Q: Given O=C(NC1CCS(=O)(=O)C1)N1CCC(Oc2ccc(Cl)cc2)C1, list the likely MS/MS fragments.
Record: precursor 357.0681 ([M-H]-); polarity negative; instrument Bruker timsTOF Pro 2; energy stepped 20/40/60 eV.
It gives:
78.986 11 CH3O2S-; 126.995 100 C6H4ClO-; 160.007 2 C5H6NO3S-; 229.065 22 C9H13N2O3S-; 357.068 13 C15H18ClN2O4S-
